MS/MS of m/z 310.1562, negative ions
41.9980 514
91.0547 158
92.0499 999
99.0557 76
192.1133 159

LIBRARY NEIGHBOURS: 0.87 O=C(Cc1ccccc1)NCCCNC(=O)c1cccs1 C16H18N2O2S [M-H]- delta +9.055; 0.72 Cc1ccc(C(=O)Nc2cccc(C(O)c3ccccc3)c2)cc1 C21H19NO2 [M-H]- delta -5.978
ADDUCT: [M-H]-
NEUTRAL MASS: 311.1634
CANDIDATE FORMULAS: C18H21N3O2 (+0.3 ppm), C11H21N9S (-1.9 ppm), C15H22FN3O3 (-3.4 ppm); 13 CHNOPSFCl formulas within 5 ppm
FORMULA: C18H21N3O2
FRAGMENTS: 192.1133 C10H14N3O-, 92.0499 C6H6N-, 41.9980 CNO-
SMILES: Cc1ccc(C(=O)NCCCNC(=O)Cc2ccccc2)cn1
INSTRUMENT: Orbitrap ID-X
COLLISION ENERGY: NCE 60%
